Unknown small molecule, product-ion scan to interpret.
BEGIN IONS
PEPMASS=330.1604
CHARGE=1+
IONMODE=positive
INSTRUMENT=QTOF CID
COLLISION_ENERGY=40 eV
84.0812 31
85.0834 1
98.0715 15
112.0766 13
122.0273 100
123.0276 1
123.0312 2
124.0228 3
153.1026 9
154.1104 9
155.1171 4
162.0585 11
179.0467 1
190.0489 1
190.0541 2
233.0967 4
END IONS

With [M+H]+ as the ion type, we get M = 330.1604 - 1.0073 = 329.1531.
Mass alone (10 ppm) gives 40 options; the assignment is C13H23N5O3S, error +2.9 ppm, RDBE 5.
Given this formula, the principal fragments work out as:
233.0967 C9H17N2O3S+, loss of C4H7N3
153.1026 C8H13N2O+, loss of C5H11N3O2S
122.0273 C3H8NO2S+, loss of C10H16N4O
112.0766 C6H10NO+, loss of C7H14N4O2S
98.0715 C4H8N3+, loss of C9H16N2O3S
84.0812 C5H10N+, loss of C8H14N4O3S; tetrahydropyridinium (piperidine type)
Suggested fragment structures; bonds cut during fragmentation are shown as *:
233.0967 *C1CCCN(C(=O)CN(C)S(C)(=O)=O)C1
153.1026 *C1CCCN(C(=O)CN(*)C)C1
122.0273 *CN(C)S(C)(=O)=O
112.0766 *C(=O)N1CCCC(*)C1
The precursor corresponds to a C13H23N5O3S species with structure Cc1nc(C)n(C2CCCN(C(=O)CN(C)S(C)(=O)=O)C2)n1.
